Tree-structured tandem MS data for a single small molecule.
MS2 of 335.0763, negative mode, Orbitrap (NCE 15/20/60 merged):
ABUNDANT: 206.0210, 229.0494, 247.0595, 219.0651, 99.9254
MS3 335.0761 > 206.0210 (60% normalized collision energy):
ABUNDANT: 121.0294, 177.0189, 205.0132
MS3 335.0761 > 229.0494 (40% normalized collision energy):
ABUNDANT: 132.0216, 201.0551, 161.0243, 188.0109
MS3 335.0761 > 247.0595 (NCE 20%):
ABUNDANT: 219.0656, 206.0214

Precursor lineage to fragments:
C16H15O8- -(C6H9O3)-> C10H6O5-
C16H15O8- -(C3H6O4)-> C13H9O4-
C16H15O8- -(C3H4O3)-> C13H11O5-
1. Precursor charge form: [M-H]-
2. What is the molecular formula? C16H16O8
3. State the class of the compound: Naphthopyrans / Naphthopyranones
4. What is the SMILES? c1cc(O)c2c(c1)C(=O)C1(O)CC(CC(=O)O)OC(C)C1(O)C2=O
5. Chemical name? Nanaomycin F
